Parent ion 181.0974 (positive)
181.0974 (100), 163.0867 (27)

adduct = [M+H]+
formula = C9H12N2O2
fragments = 163.0867 C9H11N2O+
smiles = Cn1nc(C(=O)O)c2c1CCCC2
name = 1-METHYL-4,5,6,7-TETRAHYDRO-1H-INDAZOLE-3-CARBOXYLIC ACID
instrument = Orbitrap ID-X
collision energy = 20% (normalized)
